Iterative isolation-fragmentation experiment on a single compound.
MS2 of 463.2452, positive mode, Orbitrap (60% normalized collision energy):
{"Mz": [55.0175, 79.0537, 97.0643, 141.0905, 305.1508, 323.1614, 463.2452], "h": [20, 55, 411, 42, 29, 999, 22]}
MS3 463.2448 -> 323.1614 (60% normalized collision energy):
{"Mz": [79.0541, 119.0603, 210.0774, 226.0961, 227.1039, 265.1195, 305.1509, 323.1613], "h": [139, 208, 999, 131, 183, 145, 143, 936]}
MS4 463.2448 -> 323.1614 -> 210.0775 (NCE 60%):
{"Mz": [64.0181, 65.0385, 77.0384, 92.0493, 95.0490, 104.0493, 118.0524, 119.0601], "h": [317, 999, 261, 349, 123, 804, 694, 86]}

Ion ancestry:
C25H31N6O3+ -(C8H12O2)-> C17H19N6O+ -(C6H11NO)-> C11H8N5+
What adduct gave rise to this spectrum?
[M+H]+
Elemental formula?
C25H30N6O3
Propose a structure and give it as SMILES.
C12(CCC(n3ncc4c(N5CC6CCC(C5)O6)nc(-c5ccc(N)cc5)nc43)CC1)OCCO2
